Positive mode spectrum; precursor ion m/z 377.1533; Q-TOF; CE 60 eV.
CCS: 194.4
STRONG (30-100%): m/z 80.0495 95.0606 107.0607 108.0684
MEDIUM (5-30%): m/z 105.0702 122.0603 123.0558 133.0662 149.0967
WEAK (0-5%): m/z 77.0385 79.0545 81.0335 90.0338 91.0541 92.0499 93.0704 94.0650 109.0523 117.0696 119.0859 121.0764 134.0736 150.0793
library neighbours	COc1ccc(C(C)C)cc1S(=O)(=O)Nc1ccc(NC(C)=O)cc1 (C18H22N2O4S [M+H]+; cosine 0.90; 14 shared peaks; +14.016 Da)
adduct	[M+H]+
candidate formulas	C19H24N2O4S (+0.9 ppm), C15H28F3O3PS (+3.0 ppm), C14H24F4N2O3S (+4.4 ppm), C10H23F3N8S2 (+5.6 ppm), C16H25ClF4O3 (+8.5 ppm); 108 CHNOPSFCl formulas within 10 ppm
formula	C19H24N2O4S
fragments	149.0967 C10H13O+, 122.0603 C7H8NO+, 108.0684 C6H8N2+, 107.0607 C6H7N2+, 105.0702 C8H9+
smiles	COc1cc(C)c(C(C)C)cc1S(=O)(=O)Nc1ccc(NC(C)=O)cc1
name	N-{4-[2-methoxy-4-methyl-5-(propan-2-yl)benzenesulfonamido]phenyl}acetamide
